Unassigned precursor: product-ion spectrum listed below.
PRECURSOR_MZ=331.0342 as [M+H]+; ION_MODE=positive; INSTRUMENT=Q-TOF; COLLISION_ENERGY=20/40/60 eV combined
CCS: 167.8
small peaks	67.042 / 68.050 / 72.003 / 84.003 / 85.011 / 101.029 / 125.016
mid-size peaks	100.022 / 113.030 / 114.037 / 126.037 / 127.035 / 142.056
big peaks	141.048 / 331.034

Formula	C13H15ClN2O2S2
Smiles	Clc1ccc(C)c(S(=O)(=O)NCc2sc(C)nc2C)c1
Name	5-chloro-N-[(2,4-dimethyl-1,3-thiazol-5-yl)methyl]-2-methylbenzene-1-sulfonamide
